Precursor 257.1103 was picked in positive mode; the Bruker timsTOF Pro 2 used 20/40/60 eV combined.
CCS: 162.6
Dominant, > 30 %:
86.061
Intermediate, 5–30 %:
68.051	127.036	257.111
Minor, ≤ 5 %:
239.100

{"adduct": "[M+H]+", "neutral_mass": "256.1023", "candidate_formulas": "C12H14F2N2O2 (+2.7 ppm), C12H17FN2OS (-6.0 ppm), C9H21ClN2O2S (+7.0 ppm), C14H21ClS (-8.7 ppm); 17 CHNOPSFCl formulas within 10 ppm", "formula": "C12H14F2N2O2", "fragments": "127.036 C7H5F2+; 86.061 C4H8NO+; 68.051 C4H6N+", "smiles": "O=C(NCc1cc(F)cc(F)c1)C1CC(O)CN1"}
